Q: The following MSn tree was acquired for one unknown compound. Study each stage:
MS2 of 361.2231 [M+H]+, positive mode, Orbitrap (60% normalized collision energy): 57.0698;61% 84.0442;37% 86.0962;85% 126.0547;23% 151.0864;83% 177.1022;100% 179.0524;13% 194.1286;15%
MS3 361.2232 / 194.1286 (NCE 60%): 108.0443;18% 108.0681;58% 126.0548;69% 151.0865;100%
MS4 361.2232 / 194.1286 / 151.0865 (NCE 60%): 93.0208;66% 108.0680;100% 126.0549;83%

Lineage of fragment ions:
C19H29N4O3+, minus C9H13NO2 gives C10H16N3O+, minus C2H5N gives C8H11N2O+
{"formula": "C19H28N4O3", "smiles": "COc1ccnc(N2CCN(C(=O)C3CC(=O)N(CC(C)C)C3)CC2)c1"}
